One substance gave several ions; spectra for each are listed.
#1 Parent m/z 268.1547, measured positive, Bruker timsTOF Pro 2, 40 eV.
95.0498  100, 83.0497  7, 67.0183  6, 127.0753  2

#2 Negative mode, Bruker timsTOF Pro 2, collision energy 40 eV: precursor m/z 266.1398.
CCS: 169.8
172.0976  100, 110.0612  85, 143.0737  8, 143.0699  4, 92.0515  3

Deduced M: 267.1474 from 268.1547 as [M+H]+, 267.1471 from 266.1398 as [M-H]-.
{"formula": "C14H21NO4", "fragments": "from the [M+H]+ precursor, 95.0498 C6H7O+; 83.0497 C5H7O+; 67.0183 C4H3O+", "smiles": "O=C(C=C1CCC1)NCC(C(=O)O)C1CCOCC1"}
